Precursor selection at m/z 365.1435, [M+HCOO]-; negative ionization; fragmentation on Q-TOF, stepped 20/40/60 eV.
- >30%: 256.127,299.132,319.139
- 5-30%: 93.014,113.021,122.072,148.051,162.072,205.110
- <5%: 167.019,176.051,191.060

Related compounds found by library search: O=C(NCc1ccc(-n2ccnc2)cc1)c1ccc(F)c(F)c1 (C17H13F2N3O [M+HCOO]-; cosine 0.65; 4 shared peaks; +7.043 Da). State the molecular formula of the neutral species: C16H18F2N4O. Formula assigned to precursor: C17H19F2N4O3-. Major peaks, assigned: 319.139 C16H17F2N4O-; 299.132 C16H16FN4O-; 122.072 C6H8N3-. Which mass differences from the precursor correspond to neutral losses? CH2O2 (formic acid from the adduct) to 319.139. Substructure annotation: urea; benzene ring; pyrimidine; aryl fluoride. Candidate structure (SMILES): CCC(NC(=O)NCc1ccnc(C)n1)c1cc(F)ccc1F.
